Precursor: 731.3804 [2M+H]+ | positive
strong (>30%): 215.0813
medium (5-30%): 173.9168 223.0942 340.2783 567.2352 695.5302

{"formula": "C20H23N5O2", "smiles": "O=C(c1ccc(-n2ccnn2)cc1)N1CC2CN(C(=O)C3CCC3)CC2C1", "instrument": "Bruker timsTOF Pro 2", "collision_energy": "40 eV", "ccs": "268.6"}
